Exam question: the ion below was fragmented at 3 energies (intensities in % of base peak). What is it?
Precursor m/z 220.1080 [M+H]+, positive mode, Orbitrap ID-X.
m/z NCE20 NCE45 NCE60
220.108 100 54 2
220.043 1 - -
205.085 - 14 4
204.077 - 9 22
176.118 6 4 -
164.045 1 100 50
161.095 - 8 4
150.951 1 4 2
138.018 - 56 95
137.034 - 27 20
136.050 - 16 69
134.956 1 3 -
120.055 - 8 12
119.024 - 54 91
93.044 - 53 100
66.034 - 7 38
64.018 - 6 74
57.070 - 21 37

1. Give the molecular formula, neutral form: C11H13N3O2
2. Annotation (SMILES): CC(C)(C)c1nnc2ccc(C(=O)O)cn12
